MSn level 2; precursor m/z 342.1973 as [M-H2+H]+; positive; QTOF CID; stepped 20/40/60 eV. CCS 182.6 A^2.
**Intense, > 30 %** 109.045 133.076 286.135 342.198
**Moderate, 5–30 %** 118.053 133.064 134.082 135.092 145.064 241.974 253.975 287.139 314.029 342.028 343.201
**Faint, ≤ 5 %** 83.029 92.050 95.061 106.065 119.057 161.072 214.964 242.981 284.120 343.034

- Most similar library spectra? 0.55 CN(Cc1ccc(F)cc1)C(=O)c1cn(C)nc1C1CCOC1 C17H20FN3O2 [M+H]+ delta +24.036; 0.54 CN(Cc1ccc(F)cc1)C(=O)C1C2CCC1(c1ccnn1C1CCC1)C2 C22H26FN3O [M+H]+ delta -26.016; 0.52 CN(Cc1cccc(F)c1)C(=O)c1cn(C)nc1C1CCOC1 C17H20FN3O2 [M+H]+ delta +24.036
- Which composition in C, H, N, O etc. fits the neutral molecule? C20H26FN3O
- Key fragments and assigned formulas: 286.135 C16H17FN3O+, 133.076 C8H9N2+, 109.045 C7H6F+
- Precursor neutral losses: C4H8 (butene) to 286.135
- Diagnostic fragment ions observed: 109.045 = fluorobenzyl
- Elucidated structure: Cn1ncc2c1CC(C(=O)N(Cc1cccc(F)c1)C(C)(C)C)CC2
